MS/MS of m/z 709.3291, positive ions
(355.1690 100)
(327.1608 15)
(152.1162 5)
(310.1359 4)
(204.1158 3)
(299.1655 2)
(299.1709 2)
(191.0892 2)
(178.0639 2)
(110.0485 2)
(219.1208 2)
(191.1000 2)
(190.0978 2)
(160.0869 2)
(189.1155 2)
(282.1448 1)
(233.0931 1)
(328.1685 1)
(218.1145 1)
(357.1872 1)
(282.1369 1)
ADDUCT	[2M+H]+
FORMULA	C18H19FN6O
FRAGMENTS	152.1162 C8H14N3+
SMILES	O=C(c1cn(Cc2cccc(F)c2)nn1)N1CCCC(c2ccn[nH]2)C1
NAME	1-{1-[(3-fluorophenyl)methyl]-1H-1,2,3-triazole-4-carbonyl}-3-(1H-pyrazol-5-yl)piperidine
INSTRUMENT	Bruker timsTOF Pro 2
COLLISION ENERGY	stepped 20/40/60 eV
CCS	247.7
